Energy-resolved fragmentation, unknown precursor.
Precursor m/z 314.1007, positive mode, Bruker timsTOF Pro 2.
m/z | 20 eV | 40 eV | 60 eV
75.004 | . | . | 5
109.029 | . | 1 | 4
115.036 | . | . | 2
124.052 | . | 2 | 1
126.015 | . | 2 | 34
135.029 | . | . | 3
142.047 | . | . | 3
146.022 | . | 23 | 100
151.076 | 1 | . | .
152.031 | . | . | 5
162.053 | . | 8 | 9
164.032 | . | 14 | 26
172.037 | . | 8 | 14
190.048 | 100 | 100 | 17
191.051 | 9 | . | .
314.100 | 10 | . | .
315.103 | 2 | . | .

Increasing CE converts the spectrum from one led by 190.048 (C8H7F3NO+) to one led by 146.022 (C6H3F3N+).
- What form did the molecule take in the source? [M+H]+
- Key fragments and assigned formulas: 190.048 C8H7F3NO+; 172.037 C8H5F3N+; 164.032 C6H5F3NO+; 146.022 C6H3F3N+; 126.015 C6H2F2N+
- What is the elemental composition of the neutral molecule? C15H14F3NO3
- Annotated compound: 1-[2-(4-methoxyphenoxy)ethyl]-5-(trifluoromethyl)-1,2-dihydropyridin-2-one
- Identify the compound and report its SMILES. COc1ccc(OCCn2cc(C(F)(F)F)ccc2=O)cc1
